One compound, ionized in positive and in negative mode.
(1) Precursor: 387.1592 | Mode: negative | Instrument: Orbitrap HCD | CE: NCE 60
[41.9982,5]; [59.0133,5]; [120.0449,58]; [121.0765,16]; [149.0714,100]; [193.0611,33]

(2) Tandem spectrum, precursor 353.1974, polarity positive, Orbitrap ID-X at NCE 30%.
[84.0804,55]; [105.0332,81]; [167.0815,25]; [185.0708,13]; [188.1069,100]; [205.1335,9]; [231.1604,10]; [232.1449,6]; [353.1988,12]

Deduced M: 352.1898 from 387.1592 as [M+Cl]-, 352.1901 from 353.1974 as [M+H]+.
1. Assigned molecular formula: C20H24N4O2
2. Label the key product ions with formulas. from the [M+H]+ precursor, 231.1604 C13H19N4+; 188.1069 C12H14NO+; 185.0708 C11H9N2O+; 105.0332 C7H5O+; 84.0804 C5H10N+
3. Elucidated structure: O=C(NC1CCCN(C(=O)c2ccccc2)C1)c1n[nH]c2c1CCCC2
